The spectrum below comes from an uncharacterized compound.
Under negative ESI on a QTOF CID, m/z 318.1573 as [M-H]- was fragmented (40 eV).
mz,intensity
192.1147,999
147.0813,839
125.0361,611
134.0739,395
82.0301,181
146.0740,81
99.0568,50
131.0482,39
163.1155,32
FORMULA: C15H21N5O3
SMILES: Cc1nc(N2CCOCC2)ccc1NC(=O)NC1(C(N)=O)CC1
NAME: 1-({[2-methyl-6-(morpholin-4-yl)pyridin-3-yl]carbamoyl}amino)cyclopropane-1-carboxamide
